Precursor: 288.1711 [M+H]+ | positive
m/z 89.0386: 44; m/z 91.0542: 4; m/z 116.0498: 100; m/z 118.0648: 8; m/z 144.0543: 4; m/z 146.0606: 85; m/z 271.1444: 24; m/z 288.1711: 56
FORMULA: C16H21N3O2
FRAGMENTS: 146.0606 C9H8NO+, 116.0498 C8H6N+, 89.0386 C7H5+
SMILES: COc1ccc(C#N)cc1CNC1CCCCC1C(N)=O
INSTRUMENT: Bruker timsTOF Pro 2
COLLISION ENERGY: 20/40/60 eV combined
CCS: 171.8
